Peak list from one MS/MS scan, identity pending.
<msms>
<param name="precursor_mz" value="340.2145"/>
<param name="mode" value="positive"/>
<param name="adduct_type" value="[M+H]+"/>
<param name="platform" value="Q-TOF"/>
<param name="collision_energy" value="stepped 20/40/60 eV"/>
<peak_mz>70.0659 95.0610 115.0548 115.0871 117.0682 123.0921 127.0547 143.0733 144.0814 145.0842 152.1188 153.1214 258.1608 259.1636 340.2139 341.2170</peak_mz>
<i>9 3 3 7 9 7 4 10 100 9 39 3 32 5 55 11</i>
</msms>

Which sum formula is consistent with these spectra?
C19H25N5O
Structure, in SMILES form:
Cc1cnn(CC(C)NCC(=O)NCCc2c[nH]c3ccccc23)c1
